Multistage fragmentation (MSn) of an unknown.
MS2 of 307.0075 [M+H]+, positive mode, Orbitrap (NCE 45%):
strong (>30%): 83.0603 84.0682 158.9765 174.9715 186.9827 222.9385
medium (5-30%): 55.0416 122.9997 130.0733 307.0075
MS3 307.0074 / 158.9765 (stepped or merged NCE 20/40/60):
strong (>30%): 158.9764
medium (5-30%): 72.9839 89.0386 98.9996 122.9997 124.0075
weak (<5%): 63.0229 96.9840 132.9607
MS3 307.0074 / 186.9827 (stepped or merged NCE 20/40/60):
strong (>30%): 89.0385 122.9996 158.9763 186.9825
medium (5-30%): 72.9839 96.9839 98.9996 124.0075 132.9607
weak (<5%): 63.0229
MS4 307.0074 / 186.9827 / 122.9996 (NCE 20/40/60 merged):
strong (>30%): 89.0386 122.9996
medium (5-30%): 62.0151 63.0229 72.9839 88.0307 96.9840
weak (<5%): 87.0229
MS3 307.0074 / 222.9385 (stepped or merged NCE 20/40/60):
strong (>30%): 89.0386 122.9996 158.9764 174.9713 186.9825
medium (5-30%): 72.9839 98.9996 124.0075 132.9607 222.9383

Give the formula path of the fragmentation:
C11H13Cl2N2O2S+, minus C4H8N2O2S gives C7H5Cl2+
C11H13Cl2N2O2S+, minus C4H8N2 gives C7H5Cl2O2S+
1. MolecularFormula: C11H12Cl2N2O2S
2. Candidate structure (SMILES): CC1=NCCN1S(=O)(=O)c1cc(C)c(Cl)cc1Cl
